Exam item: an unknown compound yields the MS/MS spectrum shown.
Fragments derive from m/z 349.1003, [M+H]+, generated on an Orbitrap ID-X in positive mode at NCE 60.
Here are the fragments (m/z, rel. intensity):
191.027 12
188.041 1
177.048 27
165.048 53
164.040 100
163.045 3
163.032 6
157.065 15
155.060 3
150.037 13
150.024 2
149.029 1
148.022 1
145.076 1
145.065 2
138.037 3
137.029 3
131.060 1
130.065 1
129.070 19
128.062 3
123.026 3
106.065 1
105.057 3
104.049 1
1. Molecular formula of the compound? C20H16N2O2S
2. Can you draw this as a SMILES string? Cc1ccc2nc(NC(=O)COc3cccc4ccccc34)sc2c1
